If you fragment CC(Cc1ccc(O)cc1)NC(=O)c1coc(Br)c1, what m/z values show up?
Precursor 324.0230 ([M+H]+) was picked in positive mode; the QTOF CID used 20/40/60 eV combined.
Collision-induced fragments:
#,m/z (Th),Relative intensity,Annotation
1,324.023,0.07,C14H15BrNO3+
2,189.950,0.04,C5H5BrNO2+
3,172.924,0.05,C5H2BrO2+
4,135.081,0.61,C9H11O+
5,107.050,1.00,C7H7O+
6,79.055,0.03,C6H7+
7,77.039,0.08,C6H5+
